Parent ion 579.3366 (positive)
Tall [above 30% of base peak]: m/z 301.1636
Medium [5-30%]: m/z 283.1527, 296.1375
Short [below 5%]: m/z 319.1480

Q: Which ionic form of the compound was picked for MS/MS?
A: [2M+Na]+
Q: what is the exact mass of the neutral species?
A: 278.1743
Q: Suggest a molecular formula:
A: C14H22N4O2
Q: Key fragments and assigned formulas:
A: 301.1636 C14H22N4NaO2+, 283.1527 C14H20N4NaO+
Q: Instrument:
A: Bruker timsTOF Pro 2
Q: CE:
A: 20/40/60 eV combined
Q: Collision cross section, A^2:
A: 234.8
